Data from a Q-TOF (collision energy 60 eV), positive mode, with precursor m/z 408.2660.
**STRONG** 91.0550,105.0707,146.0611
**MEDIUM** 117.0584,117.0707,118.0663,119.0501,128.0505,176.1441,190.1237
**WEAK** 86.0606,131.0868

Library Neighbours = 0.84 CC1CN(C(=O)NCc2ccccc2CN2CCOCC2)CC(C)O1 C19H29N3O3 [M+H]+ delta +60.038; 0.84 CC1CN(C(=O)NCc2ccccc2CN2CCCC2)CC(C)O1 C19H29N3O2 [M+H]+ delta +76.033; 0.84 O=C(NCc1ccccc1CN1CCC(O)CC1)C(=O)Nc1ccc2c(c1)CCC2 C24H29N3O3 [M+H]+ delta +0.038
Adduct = [M+H]+
Formula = C25H33N3O2
Diagnostic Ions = 91.0550 = benzyl/tropylium
Groups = tertiary amine, urea, benzene ring, piperidine, morpholine
Name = 4-benzyl-N-({2-[(morpholin-4-yl)methyl]phenyl}methyl)piperidine-1-carboxamide
Smiles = O=C(NCc1ccccc1CN1CCOCC1)N1CCC(Cc2ccccc2)CC1
